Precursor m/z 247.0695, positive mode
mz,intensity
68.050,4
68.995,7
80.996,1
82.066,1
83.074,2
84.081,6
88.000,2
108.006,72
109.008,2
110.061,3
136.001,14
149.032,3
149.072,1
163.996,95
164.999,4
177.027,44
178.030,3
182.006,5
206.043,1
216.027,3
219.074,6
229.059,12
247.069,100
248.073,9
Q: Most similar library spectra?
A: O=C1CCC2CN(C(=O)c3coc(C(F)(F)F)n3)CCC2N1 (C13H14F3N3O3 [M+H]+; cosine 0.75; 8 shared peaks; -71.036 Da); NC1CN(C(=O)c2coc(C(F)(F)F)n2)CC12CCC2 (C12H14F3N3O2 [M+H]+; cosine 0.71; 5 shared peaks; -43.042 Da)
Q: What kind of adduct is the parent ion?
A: [M+H-NH3]+
Q: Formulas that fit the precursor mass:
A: C13H14FN3S (-1.8 ppm), C10H12F3N3O2 (+2.3 ppm), C5H13ClF3N7 (+5.6 ppm); 16 CHNOPSFCl formulas within 10 ppm
Q: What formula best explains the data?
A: C10H12F3N3O2
Q: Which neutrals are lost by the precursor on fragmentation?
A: H2O (water) to 229.059
Q: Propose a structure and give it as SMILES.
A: CN(C(=O)c1coc(C(F)(F)F)n1)C1CC(N)C1
Q: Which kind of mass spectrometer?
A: Bruker timsTOF Pro 2
Q: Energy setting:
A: stepped 20/40/60 eV
Q: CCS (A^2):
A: 146.8
